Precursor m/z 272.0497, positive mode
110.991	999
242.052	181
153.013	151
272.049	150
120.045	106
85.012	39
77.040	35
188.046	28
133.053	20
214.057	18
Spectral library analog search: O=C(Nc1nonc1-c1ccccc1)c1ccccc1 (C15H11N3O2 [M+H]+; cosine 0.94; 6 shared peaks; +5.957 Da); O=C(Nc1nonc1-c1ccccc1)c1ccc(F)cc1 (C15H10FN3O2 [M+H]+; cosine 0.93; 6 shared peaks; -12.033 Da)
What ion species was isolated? [M+H]+
Formula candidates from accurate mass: C11H3F2N7 (+2.3 ppm), C13H9N3O2S (+3.2 ppm), C12H11ClFNO3 (+4.7 ppm), C11H11FNO4P (+5.4 ppm), C9H9N3O7 (-6.0 ppm); 33 CHNOPSFCl formulas within 10 ppm
Anyone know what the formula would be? C13H9N3O2S
What's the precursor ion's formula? C13H10N3O2S+
Diagnostic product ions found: 77.040 = phenyl
Molecular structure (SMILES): c1(-c2nonc2NC(=O)c2cccs2)ccccc1
Instrument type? Bruker timsTOF Pro 2
Energy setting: 20 eV
Collision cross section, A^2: 155.5
